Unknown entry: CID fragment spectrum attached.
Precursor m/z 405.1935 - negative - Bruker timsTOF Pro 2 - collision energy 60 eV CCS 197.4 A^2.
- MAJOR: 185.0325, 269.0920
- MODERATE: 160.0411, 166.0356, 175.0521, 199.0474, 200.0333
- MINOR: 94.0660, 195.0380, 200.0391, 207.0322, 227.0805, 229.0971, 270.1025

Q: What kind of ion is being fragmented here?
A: [M-H]-
Q: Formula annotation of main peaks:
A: 269.0920 C13H12F3N2O-; 200.0333 C9H5F3NO-; 185.0325 C8H4F3N2-
Q: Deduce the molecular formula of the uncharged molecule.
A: C21H25F3N4O
Q: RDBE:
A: 10
Q: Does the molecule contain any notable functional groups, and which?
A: amide, tertiary amine, aniline nitrogen, benzene ring, pyrrolidine, trifluoromethyl
Q: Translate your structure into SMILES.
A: CC1c2cccn2CCN1CC(=O)Nc1cc(C(F)(F)F)ccc1N1CCCC1
